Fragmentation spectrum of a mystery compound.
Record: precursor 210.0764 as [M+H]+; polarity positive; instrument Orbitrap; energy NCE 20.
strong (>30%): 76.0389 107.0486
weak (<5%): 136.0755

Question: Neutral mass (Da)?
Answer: 209.0688
Question: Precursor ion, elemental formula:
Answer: C10H12NO4+
Question: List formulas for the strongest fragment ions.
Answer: 136.0755 C8H10NO+, 107.0486 C7H7O+, 76.0389 C2H6NO2+
Question: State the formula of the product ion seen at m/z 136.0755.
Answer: C8H10NO+
Question: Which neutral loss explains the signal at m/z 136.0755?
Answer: C2H2O3
Question: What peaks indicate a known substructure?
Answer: 107.0486 = hydroxybenzyl
Question: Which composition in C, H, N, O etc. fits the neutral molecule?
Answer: C10H11NO4
Question: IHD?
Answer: 6
Question: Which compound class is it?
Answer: Organic acids and derivatives / Carboxylic acids and derivatives
Question: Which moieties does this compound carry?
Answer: carboxylic acid; amide; phenol; benzene ring
Question: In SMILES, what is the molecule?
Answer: O=C(O)CNC(=O)Cc1ccc(O)cc1
Question: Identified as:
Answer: 4-Hydroxyphenylacetylglycine
